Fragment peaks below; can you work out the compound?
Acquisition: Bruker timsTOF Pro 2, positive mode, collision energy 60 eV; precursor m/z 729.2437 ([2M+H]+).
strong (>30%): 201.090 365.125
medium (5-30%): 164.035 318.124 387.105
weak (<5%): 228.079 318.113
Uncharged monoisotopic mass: 364.1172. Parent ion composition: C38H33N8O8+. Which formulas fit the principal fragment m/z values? 318.124 C19H16N3O2+, 164.035 C8H6NO3+. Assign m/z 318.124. C19H16N3O2+. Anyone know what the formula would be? C19H16N4O4. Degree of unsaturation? 14. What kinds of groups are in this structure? amide; nitro; benzene ring; pyrimidine. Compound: 3-methyl-N-[3-(4-methyl-6-oxo-1,6-dihydropyrimidin-2-yl)phenyl]-2-nitrobenzamide. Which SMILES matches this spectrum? Cc1cc(=O)[nH]c(-c2cccc(NC(=O)c3cccc(C)c3[N+](=O)[O-])c2)n1.
